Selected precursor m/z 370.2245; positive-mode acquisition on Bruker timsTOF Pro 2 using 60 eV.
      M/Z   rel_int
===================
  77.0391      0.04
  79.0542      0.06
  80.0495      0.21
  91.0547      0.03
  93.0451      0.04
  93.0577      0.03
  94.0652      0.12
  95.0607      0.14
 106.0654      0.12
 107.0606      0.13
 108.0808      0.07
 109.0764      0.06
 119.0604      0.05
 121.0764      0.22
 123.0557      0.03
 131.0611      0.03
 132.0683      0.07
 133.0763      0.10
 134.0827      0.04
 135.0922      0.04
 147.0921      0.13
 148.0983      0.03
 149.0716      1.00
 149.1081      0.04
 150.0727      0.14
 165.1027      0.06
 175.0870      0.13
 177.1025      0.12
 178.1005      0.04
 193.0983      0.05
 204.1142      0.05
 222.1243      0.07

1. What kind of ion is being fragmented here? [M+H]+
2. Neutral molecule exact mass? 369.2165
3. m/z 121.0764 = C7H9N2+
4. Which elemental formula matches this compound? C20H27N5O2
5. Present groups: amide; imidazole; pyrazole
6. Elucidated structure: CC1Cc2c(nn(C)c2C(=O)N2CCc3c(ncn3C3CCC3)C2)C(C)O1
